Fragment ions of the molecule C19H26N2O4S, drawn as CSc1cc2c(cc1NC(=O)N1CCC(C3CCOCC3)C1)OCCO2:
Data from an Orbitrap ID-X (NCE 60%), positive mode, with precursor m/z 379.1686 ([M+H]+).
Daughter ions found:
55.0542, int 30 "C4H7+"; 67.0542, int 100 "C5H7+"; 79.0542, int 55 "C6H7+"; 81.0698, int 28 "C6H9+"; 91.0541, int 31 "C7H7+";
93.0698, int 83 "C7H9+"; 95.0855, int 69 "C7H11+"; 110.0964, int 33 "C7H12N+"
